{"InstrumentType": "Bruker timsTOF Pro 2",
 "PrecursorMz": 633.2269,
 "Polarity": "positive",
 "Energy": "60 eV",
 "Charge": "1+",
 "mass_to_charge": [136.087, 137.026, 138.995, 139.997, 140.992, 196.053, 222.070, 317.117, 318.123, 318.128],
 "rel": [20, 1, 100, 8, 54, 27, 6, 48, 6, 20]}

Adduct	[2M+H]+
Formula	C16H17ClN4O
Groups	amide, aniline nitrogen, benzene ring, aryl chloride
Smiles	O=C(c1ccccc1Cl)N1CCCN(c2cnccn2)CC1
